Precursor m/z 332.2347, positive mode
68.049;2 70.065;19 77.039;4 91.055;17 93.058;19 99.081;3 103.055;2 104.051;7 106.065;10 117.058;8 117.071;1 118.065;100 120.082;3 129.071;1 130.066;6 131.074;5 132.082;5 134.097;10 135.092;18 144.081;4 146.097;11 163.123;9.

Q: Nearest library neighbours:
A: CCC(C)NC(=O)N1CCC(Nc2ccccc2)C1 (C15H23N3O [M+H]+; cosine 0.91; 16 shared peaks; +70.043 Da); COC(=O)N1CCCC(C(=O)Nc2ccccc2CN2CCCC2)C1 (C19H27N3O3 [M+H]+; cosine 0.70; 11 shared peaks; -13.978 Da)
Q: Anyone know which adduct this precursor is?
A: [M+H]+
Q: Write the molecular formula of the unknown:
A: C19H29N3O2
Q: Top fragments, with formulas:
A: 135.092 C8H11N2+, 118.065 C8H8N+, 93.058 C6H7N+, 91.055 C7H7+, 70.065 C4H8N+
Q: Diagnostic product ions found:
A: 70.065 = pyrrolinium (proline/pyrrolidine immonium)
Q: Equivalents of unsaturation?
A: 7
Q: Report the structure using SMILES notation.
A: CC(NC(=O)CC(C)(C)C)C(=O)N1CCC(Nc2ccccc2)C1
Q: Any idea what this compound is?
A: 3,3-dimethyl-N-{1-oxo-1-[3-(phenylamino)pyrrolidin-1-yl]propan-2-yl}butanamide
Q: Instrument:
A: Bruker timsTOF Pro 2
Q: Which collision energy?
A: 60 eV
